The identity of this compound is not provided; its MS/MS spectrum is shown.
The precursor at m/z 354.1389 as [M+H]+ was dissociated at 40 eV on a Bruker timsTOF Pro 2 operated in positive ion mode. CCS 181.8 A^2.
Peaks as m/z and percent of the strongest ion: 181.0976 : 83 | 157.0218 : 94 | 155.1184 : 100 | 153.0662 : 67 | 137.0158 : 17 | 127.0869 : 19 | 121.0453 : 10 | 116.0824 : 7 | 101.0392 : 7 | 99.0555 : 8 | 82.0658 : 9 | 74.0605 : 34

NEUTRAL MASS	353.1306
PRECURSOR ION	C17H22ClFN3O2+
FRAGMENTS	181.0976 C9H13N2O2+; 157.0218 C8H7ClF+; 155.1184 C8H15N2O+; 153.0662 C7H9N2O2+; 127.0869 C6H11N2O+; 121.0453 C8H6F+; 82.0658 C5H8N+; 74.0605 C3H8NO+
FORMULA	C17H21ClFN3O2
RDBE	8
GROUPS	amide; urea; benzene ring; aryl fluoride; aryl chloride
SMILES	CC(NC(=O)N1CC(NC(=O)C2CCC2)C1)c1c(F)cccc1Cl
